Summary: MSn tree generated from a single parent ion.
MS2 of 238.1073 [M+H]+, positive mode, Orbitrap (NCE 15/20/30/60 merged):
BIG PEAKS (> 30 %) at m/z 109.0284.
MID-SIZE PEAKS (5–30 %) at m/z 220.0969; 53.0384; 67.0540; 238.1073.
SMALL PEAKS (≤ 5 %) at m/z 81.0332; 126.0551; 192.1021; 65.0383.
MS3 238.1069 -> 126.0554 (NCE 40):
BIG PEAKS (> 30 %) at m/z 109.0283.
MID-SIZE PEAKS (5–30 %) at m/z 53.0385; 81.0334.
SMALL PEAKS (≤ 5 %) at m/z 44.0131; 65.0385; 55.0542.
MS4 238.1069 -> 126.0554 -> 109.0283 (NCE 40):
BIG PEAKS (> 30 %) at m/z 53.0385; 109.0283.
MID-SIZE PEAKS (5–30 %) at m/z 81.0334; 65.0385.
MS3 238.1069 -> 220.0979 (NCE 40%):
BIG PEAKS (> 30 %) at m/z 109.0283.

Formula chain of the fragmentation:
C12H16NO4+ -(C6H8O2)-> C6H8NO2+ -(H3N)-> C6H5O2+
C12H16NO4+ -(H2O)-> C12H14NO3+
formula: C12H15NO4
smiles: OC(=O)C1CCC(NC(=O)c2occc2C)C1
